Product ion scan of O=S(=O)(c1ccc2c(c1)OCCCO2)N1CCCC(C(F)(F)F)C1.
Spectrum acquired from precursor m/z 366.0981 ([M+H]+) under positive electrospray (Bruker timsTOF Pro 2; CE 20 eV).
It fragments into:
dominant (> 30 %) | 213.0222,366.0986
intermediate (5–30 %) | 149.0604,215.0194
minor (≤ 5 %) | 152.0692,165.0546,177.0668
CCS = 172.7
